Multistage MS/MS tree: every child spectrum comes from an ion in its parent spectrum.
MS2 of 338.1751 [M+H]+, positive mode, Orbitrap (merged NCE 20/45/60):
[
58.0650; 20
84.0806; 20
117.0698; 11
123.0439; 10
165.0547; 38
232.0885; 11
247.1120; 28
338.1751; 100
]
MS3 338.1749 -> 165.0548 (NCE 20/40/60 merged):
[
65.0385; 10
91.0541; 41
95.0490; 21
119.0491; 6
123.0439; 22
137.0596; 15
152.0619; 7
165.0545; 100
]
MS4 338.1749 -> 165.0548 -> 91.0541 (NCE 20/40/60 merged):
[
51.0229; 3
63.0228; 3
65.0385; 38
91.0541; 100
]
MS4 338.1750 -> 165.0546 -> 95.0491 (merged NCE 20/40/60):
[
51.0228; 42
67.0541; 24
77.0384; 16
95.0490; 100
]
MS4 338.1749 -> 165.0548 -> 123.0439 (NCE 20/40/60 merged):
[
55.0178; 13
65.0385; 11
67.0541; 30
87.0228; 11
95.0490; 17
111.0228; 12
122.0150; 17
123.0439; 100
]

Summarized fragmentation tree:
C21H24NO3+ -(C12H15N)-> C9H9O3+ -(C2H2O3)-> C7H7+
C21H24NO3+ -(C12H15N)-> C9H9O3+ -(C2H2O)-> C7H7O2+
Question: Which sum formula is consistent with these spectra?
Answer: C21H23NO3
Question: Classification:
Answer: Benzoxepines / Dibenzoxepines
Question: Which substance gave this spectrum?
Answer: Olopatadine
Question: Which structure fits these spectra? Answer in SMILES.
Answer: CN(C)CCC=C1c2ccccc2COc2ccc(CC(=O)O)cc21
